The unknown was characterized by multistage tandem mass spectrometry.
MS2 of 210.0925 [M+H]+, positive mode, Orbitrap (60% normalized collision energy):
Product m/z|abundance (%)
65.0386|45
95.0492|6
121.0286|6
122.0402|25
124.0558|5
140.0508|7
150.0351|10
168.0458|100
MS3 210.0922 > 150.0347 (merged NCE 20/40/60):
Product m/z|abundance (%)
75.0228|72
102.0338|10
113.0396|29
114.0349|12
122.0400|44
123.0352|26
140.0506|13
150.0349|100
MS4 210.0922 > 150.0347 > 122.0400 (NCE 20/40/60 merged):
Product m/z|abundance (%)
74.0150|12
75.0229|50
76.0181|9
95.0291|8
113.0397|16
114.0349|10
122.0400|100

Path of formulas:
C11H13FNO2+ -(C3H8O)-> C8H5FNO+ -(CO)-> C7H5FN+
Candidate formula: C11H12FNO2. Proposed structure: O=C(O)c1ccc(F)c(N2CCCC2)c1. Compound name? 4-fluoro-3-(pyrrolidin-1-yl)benzoic acid.
